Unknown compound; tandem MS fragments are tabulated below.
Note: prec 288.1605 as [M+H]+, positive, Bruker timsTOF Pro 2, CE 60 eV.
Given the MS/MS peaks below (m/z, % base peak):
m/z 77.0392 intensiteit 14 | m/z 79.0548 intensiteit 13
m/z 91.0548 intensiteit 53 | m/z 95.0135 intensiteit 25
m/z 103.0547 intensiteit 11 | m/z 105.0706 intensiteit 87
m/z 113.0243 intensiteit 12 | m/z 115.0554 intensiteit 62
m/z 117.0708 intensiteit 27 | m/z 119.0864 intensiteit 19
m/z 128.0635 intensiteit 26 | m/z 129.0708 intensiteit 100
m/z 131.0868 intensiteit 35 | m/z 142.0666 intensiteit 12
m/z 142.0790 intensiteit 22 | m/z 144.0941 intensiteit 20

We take [M+H]+, so the intact neutral weighs 288.1605 - 1.0073 = 287.1532 Da.
Within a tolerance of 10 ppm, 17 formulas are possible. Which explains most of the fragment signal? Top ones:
C17H21NO3 +3.8 ppm, 100%
C15H18FN5 -4.9 ppm, 93%
C11H22N5O2P +7.4 ppm, 65%
C10H18FN7O2 +9.1 ppm, 65%
Checked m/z 95.0135 again - fits C5H3O2+ under C17H21NO3, nothing fits under C15H18FN5.
Best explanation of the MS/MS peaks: C17H21NO3 (+3.8 ppm, RDBE 8).
Top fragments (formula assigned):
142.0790 C11H10+, loss of C6H12NO3
131.0868 C10H11+, loss of C7H11NO3
129.0708 C10H9+, loss of C7H13NO3
128.0635 C10H8+, loss of C7H14NO3
117.0708 C9H9+, loss of C8H13NO3
115.0554 C9H7+, loss of C8H15NO3
105.0706 C8H9+, loss of C9H13NO3
95.0135 C5H3O2+, loss of C12H19NO
91.0548 C7H7+, loss of C10H15NO3; benzyl/tropylium
The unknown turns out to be 1-[2-methyl-4-(2-methylphenyl)pyrrolidine-1-carbonyl]cyclopropane-1-carboxylic acid; its formula is C17H21NO3 and its SMILES is Cc1ccccc1C1CC(C)N(C(=O)C2(C(=O)O)CC2)C1.
